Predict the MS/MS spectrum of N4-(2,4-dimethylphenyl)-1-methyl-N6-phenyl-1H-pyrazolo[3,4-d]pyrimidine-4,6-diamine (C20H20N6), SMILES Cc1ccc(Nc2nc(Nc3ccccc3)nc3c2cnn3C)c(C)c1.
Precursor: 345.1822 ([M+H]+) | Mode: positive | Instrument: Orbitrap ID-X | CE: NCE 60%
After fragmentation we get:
130.065[999]; 105.070[630]
227.129[533]; 345.182[514]
224.093[464]; 252.124[319]
212.106[283]; 122.096[275]
199.098[273]; 106.065[268]
121.051[258]; 328.155[248]
169.076[240]; 79.054[236]
107.073[201]; 94.040[193]
237.101[192]; 194.096[187]
103.054[178]; 236.093[171]
